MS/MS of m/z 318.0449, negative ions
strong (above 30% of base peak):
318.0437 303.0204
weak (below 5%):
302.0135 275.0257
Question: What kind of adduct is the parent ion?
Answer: [M-H]-
Question: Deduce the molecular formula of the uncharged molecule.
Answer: C15H11ClFN3O2
Question: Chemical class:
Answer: Diazanaphthalenes / Benzodiazines
Question: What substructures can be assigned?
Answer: phenol, methoxy, aniline nitrogen, benzene ring, pyrimidine, aryl fluoride, aryl chloride
Question: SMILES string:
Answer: COc1cc2ncnc(Nc3ccc(F)c(Cl)c3)c2cc1O
Question: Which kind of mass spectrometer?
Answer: Orbitrap ID-X
Question: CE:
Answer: NCE 20%
